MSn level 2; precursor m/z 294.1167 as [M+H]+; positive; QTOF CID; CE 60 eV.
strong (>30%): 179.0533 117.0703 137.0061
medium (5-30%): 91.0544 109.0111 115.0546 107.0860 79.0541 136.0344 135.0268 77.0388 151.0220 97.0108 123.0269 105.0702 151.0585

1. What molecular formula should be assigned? C15H19NO3S
2. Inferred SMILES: c1c(C(=O)N2CCC(C(=O)O)C2)sc2c1CC(C)CC2
